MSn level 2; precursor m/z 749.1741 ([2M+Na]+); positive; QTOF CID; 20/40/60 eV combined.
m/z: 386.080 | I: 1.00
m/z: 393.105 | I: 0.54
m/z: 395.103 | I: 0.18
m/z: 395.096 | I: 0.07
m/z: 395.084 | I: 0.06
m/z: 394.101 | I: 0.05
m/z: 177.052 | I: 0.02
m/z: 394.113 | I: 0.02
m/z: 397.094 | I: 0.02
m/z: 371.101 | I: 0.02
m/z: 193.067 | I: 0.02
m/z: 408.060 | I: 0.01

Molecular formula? C18H15F2NO5
2D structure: O=C(O)C1COCCN1C(=O)c1ccc(Oc2ccc(F)c(F)c2)cc1
